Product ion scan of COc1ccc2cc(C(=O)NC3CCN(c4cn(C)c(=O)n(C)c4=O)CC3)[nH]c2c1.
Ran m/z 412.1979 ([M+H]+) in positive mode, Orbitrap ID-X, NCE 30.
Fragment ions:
148.0755 : 11, 168.0767 : 78, 174.0549 : 100, 220.1080 : 6, 222.1237 : 29, 239.1501 : 19, 265.1294 : 74, 412.1971 : 7.
